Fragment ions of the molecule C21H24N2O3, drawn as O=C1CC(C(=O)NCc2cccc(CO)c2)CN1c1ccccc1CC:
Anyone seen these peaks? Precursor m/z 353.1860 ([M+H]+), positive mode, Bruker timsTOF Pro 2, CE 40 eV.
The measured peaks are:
       m/z Intensität  Zuordnung
--------------------------------
  105.0701         67      C8H9+
  119.0735         36     C8H9N+
  121.0651         28     C8H9O+
  132.0814         70    C9H10N+
  134.0970        100    C9H12N+
  208.1141         23
  236.1439         51
